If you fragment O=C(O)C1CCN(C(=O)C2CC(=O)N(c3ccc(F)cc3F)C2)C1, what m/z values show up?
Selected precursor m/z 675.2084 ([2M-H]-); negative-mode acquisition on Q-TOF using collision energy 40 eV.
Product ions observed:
abundant [>30%]: 337.101 [C16H15F2N2O4-]
less abundant [5-30%]: 152.072 [C8H10NO2-]
low abundance [<5%]: 114.055 [C5H8NO2-]
CCS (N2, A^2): 243.3
